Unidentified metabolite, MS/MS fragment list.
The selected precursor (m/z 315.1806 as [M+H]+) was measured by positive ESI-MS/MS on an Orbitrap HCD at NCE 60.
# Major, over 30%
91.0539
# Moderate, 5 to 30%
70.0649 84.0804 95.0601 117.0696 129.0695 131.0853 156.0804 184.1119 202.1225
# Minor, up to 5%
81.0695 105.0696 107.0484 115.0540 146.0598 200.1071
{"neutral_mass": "314.1743", "precursor_ion": "C17H23N4O2+", "fragments": "184.1119 C13H14N+, 117.0696 C9H9+, 91.0539 C7H7+", "diagnostic_ions": "91.0539 = benzyl/tropylium, 84.0804 = tetrahydropyridinium (piperidine type)", "formula": "C17H22N4O2", "groups": "urea; benzene ring; piperidine", "smiles": "C(c1ccccc1)C1CCCCN1C(=O)NCc1nc(C)no1"}
